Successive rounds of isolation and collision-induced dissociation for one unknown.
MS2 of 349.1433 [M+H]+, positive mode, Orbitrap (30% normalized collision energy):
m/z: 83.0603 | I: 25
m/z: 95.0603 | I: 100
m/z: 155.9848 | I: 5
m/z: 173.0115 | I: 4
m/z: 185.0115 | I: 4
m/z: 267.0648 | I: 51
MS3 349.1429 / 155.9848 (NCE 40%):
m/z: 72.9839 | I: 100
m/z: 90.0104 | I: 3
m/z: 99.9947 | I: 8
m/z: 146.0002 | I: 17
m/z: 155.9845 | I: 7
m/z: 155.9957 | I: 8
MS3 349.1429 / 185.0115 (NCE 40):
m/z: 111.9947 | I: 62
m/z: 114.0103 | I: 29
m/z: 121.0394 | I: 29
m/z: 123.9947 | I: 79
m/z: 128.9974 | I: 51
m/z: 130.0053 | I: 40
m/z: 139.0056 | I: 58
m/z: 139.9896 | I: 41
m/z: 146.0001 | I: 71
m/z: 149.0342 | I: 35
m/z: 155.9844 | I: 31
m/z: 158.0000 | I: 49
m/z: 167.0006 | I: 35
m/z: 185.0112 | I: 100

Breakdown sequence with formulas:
C17H22ClN4O2+, minus C11H19N3 gives C6H3ClNO2+
C17H22ClN4O2+, minus C10H16N2 gives C7H6ClN2O2+
{"formula": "C17H21ClN4O2", "smiles": "Cc1[nH]ncc1CNC(=O)c1cnc(OC2CCCCC2)c(Cl)c1", "name": "5-chloro-6-(cyclohexyloxy)-N-[(3-methyl-1H-pyrazol-4-yl)methyl]pyridine-3-carboxamide"}
